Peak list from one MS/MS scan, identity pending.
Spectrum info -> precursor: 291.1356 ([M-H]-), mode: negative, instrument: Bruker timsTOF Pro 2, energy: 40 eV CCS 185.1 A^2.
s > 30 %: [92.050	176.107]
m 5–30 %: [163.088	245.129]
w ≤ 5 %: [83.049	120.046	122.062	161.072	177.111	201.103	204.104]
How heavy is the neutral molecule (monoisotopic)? 292.1423. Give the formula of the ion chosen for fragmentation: C15H19N2O4-. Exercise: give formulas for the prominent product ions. 245.129 C14H17N2O2-, 204.104 C12H14NO2-, 176.107 C11H14NO-, 163.088 C9H11N2O-, 161.072 C9H9N2O-, 122.062 C7H8NO-, 120.046 C7H6NO-, 92.050 C6H6N-. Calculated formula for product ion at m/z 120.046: C7H6NO-. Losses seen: CH2O2 (formic acid (or H2O + CO)) to 245.129. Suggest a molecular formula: C15H20N2O4. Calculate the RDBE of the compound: 7. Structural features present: carboxylic acid, amide, benzene ring. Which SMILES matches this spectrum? CC(C)CC(=O)Nc1ccc(C(=O)NC(C)C(=O)O)cc1.
